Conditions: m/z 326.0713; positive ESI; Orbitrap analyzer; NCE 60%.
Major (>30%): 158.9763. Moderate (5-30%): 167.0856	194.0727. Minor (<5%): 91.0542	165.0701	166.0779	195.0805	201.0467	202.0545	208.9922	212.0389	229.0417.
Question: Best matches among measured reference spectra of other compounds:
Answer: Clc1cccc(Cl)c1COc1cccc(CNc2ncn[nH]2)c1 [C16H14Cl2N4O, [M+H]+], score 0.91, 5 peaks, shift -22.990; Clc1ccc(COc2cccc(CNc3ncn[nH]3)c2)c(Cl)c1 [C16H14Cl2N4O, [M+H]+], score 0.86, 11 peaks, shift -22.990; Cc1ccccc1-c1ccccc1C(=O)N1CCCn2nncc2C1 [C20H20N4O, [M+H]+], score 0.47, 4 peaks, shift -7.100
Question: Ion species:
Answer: [M+H]+
Question: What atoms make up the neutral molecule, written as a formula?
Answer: C16H17Cl2NO2
Question: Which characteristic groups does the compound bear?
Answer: alcohol; secondary amine; benzene ring; aryl chloride
Question: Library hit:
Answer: 2-({3-[(2,4-dichlorobenzyl)oxy]benzyl}amino)ethanol
Question: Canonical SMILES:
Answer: OCCNCc1cccc(OCc2ccc(Cl)cc2Cl)c1
